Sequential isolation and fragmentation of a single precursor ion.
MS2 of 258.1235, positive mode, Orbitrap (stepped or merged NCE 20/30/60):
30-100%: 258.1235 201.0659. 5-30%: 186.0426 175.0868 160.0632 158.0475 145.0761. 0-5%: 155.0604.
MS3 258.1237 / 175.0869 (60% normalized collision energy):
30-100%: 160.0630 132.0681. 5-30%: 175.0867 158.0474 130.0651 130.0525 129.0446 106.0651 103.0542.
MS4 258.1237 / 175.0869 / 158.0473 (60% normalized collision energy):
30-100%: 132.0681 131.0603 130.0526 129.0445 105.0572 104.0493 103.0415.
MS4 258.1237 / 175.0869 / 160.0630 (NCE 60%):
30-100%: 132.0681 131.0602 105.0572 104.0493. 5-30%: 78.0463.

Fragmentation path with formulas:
C14H16N3O2+, minus C4H5NO gives C10H11N2O+, minus CH5 gives C9H6N2O+
C14H16N3O2+, minus C4H5NO gives C10H11N2O+, minus CH3 gives C9H8N2O+
Q: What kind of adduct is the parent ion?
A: [M+H]+
Q: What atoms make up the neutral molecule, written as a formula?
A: C14H15N3O2
Q: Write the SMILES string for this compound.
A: Cn1c(=O)ccc2ccc(NC(=O)NC3CC3)cc21
